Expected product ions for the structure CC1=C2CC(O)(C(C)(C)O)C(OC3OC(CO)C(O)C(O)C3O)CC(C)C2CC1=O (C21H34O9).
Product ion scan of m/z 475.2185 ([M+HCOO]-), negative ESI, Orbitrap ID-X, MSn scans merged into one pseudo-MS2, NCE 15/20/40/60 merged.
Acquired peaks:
| m/e | Abundance |
| --- | --- |
| 59.014 | 1.00 |
| 71.014 | 0.40 |
| 73.029 | 0.15 |
| 87.009 | 0.30 |
| 89.024 | 0.34 |
| 101.024 | 0.26 |
| 109.066 | 0.25 |
| 113.024 | 0.17 |
| 179.056 | 0.13 |
| 191.107 | 0.30 |
| 339.179 | 0.12 |
| 429.211 | 0.80 |
